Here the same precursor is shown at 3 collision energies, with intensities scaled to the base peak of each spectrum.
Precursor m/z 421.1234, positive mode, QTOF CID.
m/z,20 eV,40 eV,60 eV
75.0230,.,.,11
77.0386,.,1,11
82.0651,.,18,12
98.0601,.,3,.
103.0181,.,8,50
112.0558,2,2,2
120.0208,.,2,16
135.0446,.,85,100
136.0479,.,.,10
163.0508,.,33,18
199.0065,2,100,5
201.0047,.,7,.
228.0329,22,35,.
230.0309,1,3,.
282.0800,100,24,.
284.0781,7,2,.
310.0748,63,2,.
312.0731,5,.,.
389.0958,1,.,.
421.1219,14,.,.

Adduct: [M+H]+
Fragments: 310.0748 C14H16NO5S+; 228.0329 C9H10NO4S+; 199.0065 C8H7O4S+; 135.0446 C8H7O2+; 120.0208 C7H4O2+; 103.0181 C7H3O+; 82.0651 C5H8N+; 77.0386 C6H5+
Formula: C20H21FN2O5S
Smiles: COC(=O)c1ccc(S(=O)(=O)N2CCC(C(=O)Nc3ccc(F)cc3)CC2)cc1
